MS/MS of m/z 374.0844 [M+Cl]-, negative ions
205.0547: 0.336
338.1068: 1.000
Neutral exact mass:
339.1154
Best-fit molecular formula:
C17H17N5OS
Formula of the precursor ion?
C17H17ClN5OS-
NEUTRAL_LOSSES:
ClH (hydrogen chloride) to 338.1068
Proposed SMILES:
CCn1c(SCC(=O)Nc2ccccc2)nnc1-c1cccnc1
Which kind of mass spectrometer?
Orbitrap ID-X
CE:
NCE 20
